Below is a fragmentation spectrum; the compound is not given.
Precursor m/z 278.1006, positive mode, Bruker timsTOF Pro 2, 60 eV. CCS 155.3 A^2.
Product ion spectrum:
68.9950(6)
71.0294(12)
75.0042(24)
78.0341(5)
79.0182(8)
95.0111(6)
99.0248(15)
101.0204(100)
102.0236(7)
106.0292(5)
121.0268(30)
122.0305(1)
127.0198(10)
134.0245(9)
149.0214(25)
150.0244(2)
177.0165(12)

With [M+H]+ as the ion type, we get M = 278.1006 - 1.0073 = 277.0933.
Formula: C12H14F3NO3, +2.7 ppm, RDBE 5 (one of 24 candidates at 10 ppm).
Annotated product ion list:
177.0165 C7H4F3O2+, loss of C5H11NO
149.0214 C6H4F3O+, loss of C6H11NO2
121.0268 C5H4F3+, loss of C7H11NO3
79.0182 C5H3O+, loss of C7H12F3NO2
68.9950 CF3+, loss of C11H15NO3
Fragment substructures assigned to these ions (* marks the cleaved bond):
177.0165 *C(=O)c1cc(C)oc1C(F)(F)F
149.0214 *c1cc(C)oc1C(F)(F)F
79.0182 *c1cc(C)oc1*
68.9950 *C(F)(F)F
The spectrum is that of 5-methyl-N-[(oxolan-2-yl)methyl]-2-(trifluoromethyl)furan-3-carboxamide, C12H14F3NO3, SMILES Cc1cc(C(=O)NCC2CCCO2)c(C(F)(F)F)o1.
